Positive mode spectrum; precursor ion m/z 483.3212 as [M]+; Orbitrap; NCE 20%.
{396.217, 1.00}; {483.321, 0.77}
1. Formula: C29H43N2O4+
2. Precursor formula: C29H43N2O4+
3. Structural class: Benzene and substituted derivatives / Anilides
4. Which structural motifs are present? ester, amide, quaternary ammonium, benzene ring, long alkyl chain
5. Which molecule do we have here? Otilonium
6. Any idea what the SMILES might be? C(CCCCCCC)Oc1ccccc1C(=O)Nc1ccc(C(=O)OCC[N+](C)(CC)CC)cc1
